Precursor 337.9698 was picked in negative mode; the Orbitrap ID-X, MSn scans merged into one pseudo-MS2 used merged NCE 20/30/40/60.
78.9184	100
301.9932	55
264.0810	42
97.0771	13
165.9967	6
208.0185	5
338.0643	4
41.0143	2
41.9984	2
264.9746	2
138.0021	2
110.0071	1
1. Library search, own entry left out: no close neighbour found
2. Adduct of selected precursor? [M+Cl]-
3. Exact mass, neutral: 303.0007
4. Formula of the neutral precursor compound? C13H10BrN3O
5. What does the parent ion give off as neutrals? ClH (hydrogen chloride) to 301.9932
6. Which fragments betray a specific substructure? 78.9184 = bromide
7. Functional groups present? amide, benzene ring, pyridine, aryl bromide
8. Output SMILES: O=C(NN=Cc1ccncc1)c1ccccc1Br
